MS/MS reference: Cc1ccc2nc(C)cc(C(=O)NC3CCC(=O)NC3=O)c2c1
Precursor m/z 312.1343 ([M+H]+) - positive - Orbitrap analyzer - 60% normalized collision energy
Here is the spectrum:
strong (>30%): 156.0808 [C11H10N+] 157.0886 [C11H11N+]
medium (5-30%): 158.0965 [C11H12N+] 173.1076 [C11H13N2+] 183.0919 [C12H11N2+] 184.0758 [C12H10NO+] 201.1023 [C12H13N2O+] 206.0841 [C14H10N2+] 211.1232 [C14H15N2+] 223.1233 [C15H15N2+] 224.1186 [C14H14N3+] 239.1182 [C15H15N2O+] 249.1027 [C16H13N2O+]
weak (<5%): 67.0540 129.0700 171.1042 174.0912 189.0786 221.1077 [C15H13N2+] 252.1134 [C15H14N3O+]
